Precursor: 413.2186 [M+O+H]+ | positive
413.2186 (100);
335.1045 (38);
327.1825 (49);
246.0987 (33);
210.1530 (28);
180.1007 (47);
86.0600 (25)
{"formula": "C22H28N4O3", "fragments": "327.1825 C18H23N4O2+, 86.0600 C4H8NO+", "smiles": "COc1ccc(-c2noc(CCCC(=O)N3CCC(N4CC=CC4)CC3)n2)cc1", "instrument": "Bruker timsTOF Pro 2", "collision_energy": "20 eV", "ccs": "196.0"}
